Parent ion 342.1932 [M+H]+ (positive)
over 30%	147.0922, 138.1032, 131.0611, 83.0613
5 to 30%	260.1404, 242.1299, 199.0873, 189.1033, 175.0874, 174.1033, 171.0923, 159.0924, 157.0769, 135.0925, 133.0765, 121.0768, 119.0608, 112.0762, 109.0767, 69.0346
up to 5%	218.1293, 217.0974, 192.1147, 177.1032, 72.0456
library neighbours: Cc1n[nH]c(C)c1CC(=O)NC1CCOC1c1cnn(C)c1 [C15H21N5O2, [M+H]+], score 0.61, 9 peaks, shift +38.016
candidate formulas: C15H24FN5O3 (-1.2 ppm), C18H23N5O2 (+2.2 ppm), C18H31NOS2 (+3.6 ppm), C12H28ClN5O4 (+8.6 ppm); 32 CHNOPSFCl formulas within 10 ppm
formula: C18H23N5O2
precursor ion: C18H24N5O2+
fragments: 189.1033 C11H13N2O+; 147.0922 C9H11N2+; 138.1032 C7H12N3+; 131.0611 C8H7N2+; 83.0613 C4H7N2+
smiles: Cc1cnn(CCNCC(=O)N2c3ccccc3NC(=O)CC2C)c1
instrument: Bruker timsTOF Pro 2
collision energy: 40 eV
ccs: 182.4
